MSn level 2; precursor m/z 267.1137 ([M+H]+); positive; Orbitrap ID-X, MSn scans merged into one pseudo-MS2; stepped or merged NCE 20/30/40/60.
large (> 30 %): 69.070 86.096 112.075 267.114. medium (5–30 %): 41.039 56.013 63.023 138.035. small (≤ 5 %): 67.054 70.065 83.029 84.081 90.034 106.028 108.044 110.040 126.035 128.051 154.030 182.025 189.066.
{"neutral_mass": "266.1067", "precursor_ion": "C13H16FN2O3+", "fragments": "138.035 C7H5FNO+, 112.075 C6H10NO+, 86.096 C5H12N+, 69.070 C5H9+, 41.039 C3H5+", "diagnostic_ions": "84.081 = tetrahydropyridinium (piperidine type)", "formula": "C13H15FN2O3", "rdbe": "7", "groups": "carboxylic acid, urea, benzene ring, piperidine, aryl fluoride", "smiles": "O=C(O)c1ccc(NC(=O)N2CCCCC2)c(F)c1"}
